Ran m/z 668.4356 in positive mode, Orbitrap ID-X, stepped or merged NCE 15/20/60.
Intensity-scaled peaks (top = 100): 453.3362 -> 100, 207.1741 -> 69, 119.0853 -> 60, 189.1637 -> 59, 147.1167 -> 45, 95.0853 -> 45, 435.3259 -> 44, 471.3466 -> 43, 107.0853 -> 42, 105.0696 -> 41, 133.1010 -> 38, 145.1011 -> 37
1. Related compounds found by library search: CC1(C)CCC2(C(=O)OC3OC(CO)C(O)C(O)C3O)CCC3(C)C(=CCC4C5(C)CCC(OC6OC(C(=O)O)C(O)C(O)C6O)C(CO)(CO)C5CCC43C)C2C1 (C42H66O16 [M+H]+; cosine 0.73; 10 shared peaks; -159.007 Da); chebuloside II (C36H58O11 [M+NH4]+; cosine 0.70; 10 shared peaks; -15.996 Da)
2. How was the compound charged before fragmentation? [M+NH4]+
3. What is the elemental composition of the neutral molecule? C36H58O10
4. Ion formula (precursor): C36H62NO10+
5. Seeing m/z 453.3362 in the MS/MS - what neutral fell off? C6H17NO7
6. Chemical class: Lipids and lipid-like molecules > Prenol lipids > Terpene glycosides
7. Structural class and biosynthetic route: Terpenoids > Triterpenoids
8. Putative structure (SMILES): CC1CCC2(C(=O)OC3OC(CO)C(O)C(O)C3O)CCC3(C)C(=CCC4C5(C)CCC(O)C(C)(CO)C5CCC43C)C2C1(C)O
9. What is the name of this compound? Pedunculoside
10. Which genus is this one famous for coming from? Ilex
